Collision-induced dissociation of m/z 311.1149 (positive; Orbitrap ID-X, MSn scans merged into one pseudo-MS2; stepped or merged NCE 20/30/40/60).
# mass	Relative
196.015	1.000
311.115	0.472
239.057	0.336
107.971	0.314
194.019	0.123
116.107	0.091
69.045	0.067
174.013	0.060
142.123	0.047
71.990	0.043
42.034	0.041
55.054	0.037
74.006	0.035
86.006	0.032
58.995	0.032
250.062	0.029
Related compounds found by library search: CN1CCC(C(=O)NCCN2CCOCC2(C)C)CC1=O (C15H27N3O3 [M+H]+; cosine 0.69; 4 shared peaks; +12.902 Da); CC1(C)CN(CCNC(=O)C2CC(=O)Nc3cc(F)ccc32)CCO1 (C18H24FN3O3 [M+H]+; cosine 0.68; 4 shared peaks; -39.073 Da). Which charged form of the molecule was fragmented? [M+H]+. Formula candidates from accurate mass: C10H20Cl2N6O (+0.2 ppm), C11H17F3N4OS (+0.3 ppm), C15H22Cl2F2 (+3.1 ppm); 23 CHNOPSFCl formulas within 5 ppm. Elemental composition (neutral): C11H17F3N4OS. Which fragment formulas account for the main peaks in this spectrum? 239.057 C7H10F3N4S+, 196.015 C5H5F3N3S+, 116.107 C6H14NO+. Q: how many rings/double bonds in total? 4. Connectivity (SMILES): C1(C)(C)CN(CCNc2nc(C(F)(F)F)ns2)CCO1.
